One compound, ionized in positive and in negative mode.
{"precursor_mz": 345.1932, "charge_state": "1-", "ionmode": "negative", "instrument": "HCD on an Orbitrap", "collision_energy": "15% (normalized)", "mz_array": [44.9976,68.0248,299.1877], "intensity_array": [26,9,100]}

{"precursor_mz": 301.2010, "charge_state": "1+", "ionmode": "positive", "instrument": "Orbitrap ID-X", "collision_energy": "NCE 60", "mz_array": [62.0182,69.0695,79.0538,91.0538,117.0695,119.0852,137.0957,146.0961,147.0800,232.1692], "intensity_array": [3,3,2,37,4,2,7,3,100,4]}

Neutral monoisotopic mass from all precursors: 300.1950 from 345.1932 as [M+HCOO]-; 300.1937 from 301.2010 as [M+H]+.
1. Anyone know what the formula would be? C17H24N4O
2. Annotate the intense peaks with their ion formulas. from the [M+HCOO]- precursor, 299.1877 C17H23N4O-, 68.0248 C2H2N3-
3. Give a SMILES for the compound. C(Cn1ccnn1)(NC(=O)c1ccc(CCC)cc1)C(C)C
